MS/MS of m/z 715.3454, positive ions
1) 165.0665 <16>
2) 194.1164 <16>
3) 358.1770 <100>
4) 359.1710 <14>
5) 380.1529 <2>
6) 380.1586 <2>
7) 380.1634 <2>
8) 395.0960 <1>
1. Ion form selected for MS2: [2M+H]+
2. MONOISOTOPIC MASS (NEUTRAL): 357.1689
3. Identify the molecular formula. C19H23N3O4
4. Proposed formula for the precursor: C38H47N6O8+
5. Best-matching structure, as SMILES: Cc1cc(=O)n(C)cc1NC(=O)NC(CCC(=O)O)Cc1ccccc1
6. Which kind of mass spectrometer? Bruker timsTOF Pro 2
7. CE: 40 eV
8. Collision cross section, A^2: 261.2
